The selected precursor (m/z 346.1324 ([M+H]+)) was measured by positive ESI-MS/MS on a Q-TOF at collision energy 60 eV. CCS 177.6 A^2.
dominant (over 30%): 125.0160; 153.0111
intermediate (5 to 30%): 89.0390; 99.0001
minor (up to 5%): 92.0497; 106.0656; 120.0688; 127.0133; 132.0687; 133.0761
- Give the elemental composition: C18H20ClN3O2
- Predicted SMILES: Clc1cccc(C)c1C(=O)NCc1cccc(N2CCOCC2)n1
